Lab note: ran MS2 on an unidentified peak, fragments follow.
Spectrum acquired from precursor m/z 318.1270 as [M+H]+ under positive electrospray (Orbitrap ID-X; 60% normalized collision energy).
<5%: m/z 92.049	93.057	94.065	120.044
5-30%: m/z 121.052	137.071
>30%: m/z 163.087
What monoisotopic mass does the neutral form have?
317.1198
Composition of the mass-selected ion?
C16H20N3O2S+
Key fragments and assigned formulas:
163.087 C9H11N2O+; 137.071 C7H9N2O+; 121.052 C7H7NO+
Write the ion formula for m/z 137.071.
C7H9N2O+
Precursor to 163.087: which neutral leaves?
C7H9NOS
What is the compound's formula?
C16H19N3O2S
Unsaturation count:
9
Detected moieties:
amide, thiophene
Structure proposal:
CC(C(=O)NCCc1cccs1)n1nc(C2CC2)ccc1=O
